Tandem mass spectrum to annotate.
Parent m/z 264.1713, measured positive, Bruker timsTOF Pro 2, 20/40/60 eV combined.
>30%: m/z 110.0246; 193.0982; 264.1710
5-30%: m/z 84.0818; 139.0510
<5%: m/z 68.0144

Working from [M+H]+: M = 264.1713 - 1.0073 = 263.1640 Da.
With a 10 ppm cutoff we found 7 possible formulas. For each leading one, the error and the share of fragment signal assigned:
C14H21N3O2 +2.5 ppm, 100%
C12H26NO3P -3.8 ppm, 51%
C9H22ClN7 +5.7 ppm, 99%
C7H18FN9O +8.3 ppm, 47%
C14H21N3O2 and C9H22ClN7 tie on the fragments. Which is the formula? C14H21N3O2 (+2.5 ppm, RDBE 6).
Assign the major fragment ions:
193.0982 C10H13N2O2+, loss of pyrrolidine (C4H9N)
139.0510 C6H7N2O2+, loss of C8H15N
110.0246 C5H4NO2+, loss of C9H18N2
84.0818 C5H10N+, loss of C9H12N2O2; tetrahydropyridinium (piperidine type)
Interpreted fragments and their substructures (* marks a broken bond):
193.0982 *C1CCCN(C(=O)c2ncoc2C)C1
110.0246 *C(=O)c1ncoc1C
What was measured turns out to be Cc1ocnc1C(=O)N1CCCC(N2CCCC2)C1, i.e. C14H21N3O2.
